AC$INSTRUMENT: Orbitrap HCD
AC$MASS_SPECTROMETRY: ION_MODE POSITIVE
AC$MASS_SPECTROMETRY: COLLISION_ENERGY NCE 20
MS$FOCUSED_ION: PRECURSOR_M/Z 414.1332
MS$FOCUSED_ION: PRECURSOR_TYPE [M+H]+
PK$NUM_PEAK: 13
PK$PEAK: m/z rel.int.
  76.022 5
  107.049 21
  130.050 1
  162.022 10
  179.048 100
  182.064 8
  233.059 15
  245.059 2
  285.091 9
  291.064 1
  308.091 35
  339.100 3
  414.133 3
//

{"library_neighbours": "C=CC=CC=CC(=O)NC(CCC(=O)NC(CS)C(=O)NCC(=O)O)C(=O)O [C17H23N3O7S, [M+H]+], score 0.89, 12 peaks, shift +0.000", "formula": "C17H23N3O7S", "diagnostic_ions": "107.049 = hydroxybenzyl", "class": "Organic acids and derivatives / Carboxylic acids and derivatives", "smiles": "N(CC(=O)O)C(=O)C(CSCc1ccc(O)cc1)NC(=O)CCC(N)C(=O)O", "name": "S-(4-Hydroxybenzyl)glutathione", "reported_from": "Gastrodia elata"}
